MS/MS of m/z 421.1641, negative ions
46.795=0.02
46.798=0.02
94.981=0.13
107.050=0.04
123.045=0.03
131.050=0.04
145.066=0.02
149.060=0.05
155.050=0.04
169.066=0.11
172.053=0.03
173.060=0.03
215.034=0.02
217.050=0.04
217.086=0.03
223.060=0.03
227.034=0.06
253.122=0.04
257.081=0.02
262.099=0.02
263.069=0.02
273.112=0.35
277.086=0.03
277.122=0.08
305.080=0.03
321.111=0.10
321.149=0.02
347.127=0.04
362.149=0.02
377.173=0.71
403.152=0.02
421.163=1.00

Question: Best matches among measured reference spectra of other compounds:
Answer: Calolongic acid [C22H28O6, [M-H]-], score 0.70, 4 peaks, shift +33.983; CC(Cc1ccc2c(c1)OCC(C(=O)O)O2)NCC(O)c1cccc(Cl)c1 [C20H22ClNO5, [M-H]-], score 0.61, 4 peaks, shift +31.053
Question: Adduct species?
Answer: [M-H]-
Question: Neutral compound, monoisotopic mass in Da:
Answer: 422.1729
Question: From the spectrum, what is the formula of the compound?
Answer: C25H26O6
Question: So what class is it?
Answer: 1-benzopyrans
Question: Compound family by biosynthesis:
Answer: Shikimates and Phenylpropanoids; Coumarins; Pyranocoumarins
Question: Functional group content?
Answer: carboxylic acid, ketone, phenol, benzene ring
Question: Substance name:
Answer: 3-[(7S,8S)-5-hydroxy-2,2,7,8-tetramethyl-6-oxo-7,8-dihydropyrano[3,2-g]chromen-10-yl]-3-phenylpropanoic acid
Question: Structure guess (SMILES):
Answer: CC1Oc2c(c(O)c3c(c2C(CC(=O)O)c2ccccc2)OC(C)(C)C=C3)C(=O)C1C
Question: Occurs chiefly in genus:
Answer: Calophyllum
Question: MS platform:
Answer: Orbitrap ID-X
Question: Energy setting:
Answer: NCE 20/45/60 merged
